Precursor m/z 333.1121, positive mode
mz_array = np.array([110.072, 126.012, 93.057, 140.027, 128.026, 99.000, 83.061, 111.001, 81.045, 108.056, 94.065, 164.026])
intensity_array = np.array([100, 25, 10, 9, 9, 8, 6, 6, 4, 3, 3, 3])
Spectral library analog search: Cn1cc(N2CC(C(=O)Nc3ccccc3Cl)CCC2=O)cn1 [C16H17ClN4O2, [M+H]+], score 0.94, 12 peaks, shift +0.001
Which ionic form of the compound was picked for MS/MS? [M+H]+
Empirical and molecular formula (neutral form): C16H17ClN4O2
MS2 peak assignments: 140.027 C7H7ClN+, 128.026 C6H7ClN+, 126.012 C6H5ClN+, 110.072 C5H8N3+, 93.057 C6H7N+
Anyone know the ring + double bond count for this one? 10
Best-matching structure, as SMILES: Cn1cc(N2CC(C(=O)Nc3ccc(Cl)cc3)CCC2=O)cn1
Identify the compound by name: N-(4-chlorophenyl)-1-(1-methyl-1H-pyrazol-4-yl)-6-oxopiperidine-3-carboxamide
Instrument: Bruker timsTOF Pro 2
Energy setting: 60 eV
CCS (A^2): 185.8
